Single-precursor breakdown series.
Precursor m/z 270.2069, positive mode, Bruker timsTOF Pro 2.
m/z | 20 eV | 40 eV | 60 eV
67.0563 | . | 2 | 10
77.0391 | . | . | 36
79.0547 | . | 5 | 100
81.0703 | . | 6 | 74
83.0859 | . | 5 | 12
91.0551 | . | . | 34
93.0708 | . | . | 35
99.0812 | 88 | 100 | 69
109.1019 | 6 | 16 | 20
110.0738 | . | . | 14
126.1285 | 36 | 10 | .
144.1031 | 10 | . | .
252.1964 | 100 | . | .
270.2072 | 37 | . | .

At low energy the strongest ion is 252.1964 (C15H26NO2+), but at high energy 79.0547 (C6H7+) outgrows it.
Question: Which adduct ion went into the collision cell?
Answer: [M+H]+
Question: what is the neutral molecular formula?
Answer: C15H27NO3
Question: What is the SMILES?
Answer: CC1CC(C)C(C(=O)NCC(O)C2CCCCC2)O1
